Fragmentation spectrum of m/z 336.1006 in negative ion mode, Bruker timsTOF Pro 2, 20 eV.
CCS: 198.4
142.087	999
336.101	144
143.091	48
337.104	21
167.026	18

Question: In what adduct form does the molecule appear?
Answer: [M-H]-
Question: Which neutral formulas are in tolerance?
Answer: C17H20ClNO4 (-0.6 ppm), C10H17ClFN7O3 (+4.0 ppm), C7H19Cl2F2N9 (-8.8 ppm); 68 CHNOPSFCl formulas within 10 ppm
Question: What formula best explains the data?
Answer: C17H20ClNO4
Question: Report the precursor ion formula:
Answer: C17H19ClNO4-
Question: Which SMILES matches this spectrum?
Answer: O=C(O)CC1CCCCN1C(=O)Cc1cc(Cl)cc2c1OCC2
